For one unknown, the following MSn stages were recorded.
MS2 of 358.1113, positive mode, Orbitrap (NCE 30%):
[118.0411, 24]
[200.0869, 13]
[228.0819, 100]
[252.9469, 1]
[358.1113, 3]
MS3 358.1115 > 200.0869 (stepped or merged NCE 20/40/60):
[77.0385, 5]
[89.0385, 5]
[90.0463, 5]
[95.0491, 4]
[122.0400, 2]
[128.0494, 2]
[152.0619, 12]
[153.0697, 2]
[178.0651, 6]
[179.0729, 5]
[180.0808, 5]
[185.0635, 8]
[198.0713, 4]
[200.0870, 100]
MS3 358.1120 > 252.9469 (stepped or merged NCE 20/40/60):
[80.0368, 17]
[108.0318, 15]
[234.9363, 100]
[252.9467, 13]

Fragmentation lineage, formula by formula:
C19H18ClFN3O+ -(C6H7ClN2O)-> C13H11FN+
Adduct	[M+H]+
Formula	C19H17ClFN3O
Smiles	Cc1nn(Cc2ccc(C(=O)Nc3ccccc3F)cc2)c(C)c1Cl
